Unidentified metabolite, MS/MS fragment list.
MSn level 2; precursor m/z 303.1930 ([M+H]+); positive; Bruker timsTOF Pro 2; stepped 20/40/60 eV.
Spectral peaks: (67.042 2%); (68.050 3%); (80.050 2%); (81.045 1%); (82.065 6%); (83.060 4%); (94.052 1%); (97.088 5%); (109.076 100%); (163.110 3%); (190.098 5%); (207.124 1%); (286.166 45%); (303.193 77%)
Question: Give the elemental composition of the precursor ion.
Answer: C15H23N6O+
Question: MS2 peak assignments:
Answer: 286.166 C15H20N5O+, 190.098 C10H12N3O+, 109.076 C6H9N2+, 97.088 C6H11N+, 82.065 C5H8N+
Question: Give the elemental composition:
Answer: C15H22N6O
Question: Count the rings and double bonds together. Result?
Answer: 8
Question: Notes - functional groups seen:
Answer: amide, tertiary amine, piperidine, pyrazole
Question: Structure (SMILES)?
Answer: Cn1cc(CCN2CCCC(c3cc(C(N)=O)[nH]n3)C2)cn1
